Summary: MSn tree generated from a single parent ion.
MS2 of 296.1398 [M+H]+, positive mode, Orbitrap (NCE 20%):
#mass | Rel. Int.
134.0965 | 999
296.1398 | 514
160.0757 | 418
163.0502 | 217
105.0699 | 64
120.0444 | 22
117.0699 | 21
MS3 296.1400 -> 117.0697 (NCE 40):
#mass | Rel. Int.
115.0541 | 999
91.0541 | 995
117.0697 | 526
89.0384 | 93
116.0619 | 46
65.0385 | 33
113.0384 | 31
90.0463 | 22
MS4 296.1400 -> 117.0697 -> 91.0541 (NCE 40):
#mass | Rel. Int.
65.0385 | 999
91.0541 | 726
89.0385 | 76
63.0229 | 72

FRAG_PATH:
C17H18N3O2+ -(C8H9N3O2)-> C9H9+ -(C2H2)-> C7H7+
Suggest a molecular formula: C17H17N3O2. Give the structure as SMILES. NC(=O)c1ccc(NC(=O)N2CCc3ccccc3C2)cc1.
